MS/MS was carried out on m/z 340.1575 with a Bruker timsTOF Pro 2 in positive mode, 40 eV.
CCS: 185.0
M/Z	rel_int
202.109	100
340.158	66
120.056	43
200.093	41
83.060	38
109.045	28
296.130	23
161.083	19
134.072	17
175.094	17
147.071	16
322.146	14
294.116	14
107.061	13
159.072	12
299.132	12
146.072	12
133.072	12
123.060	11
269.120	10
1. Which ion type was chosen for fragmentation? [M+H]+
2. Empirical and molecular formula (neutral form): C18H18FN5O
3. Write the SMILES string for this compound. Cc1ccn(-c2ccc(N3CCOC(c4cccc(F)c4)C3)nn2)n1
4. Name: 2-(3-fluorophenyl)-4-[6-(3-methyl-1H-pyrazol-1-yl)pyridazin-3-yl]morpholine
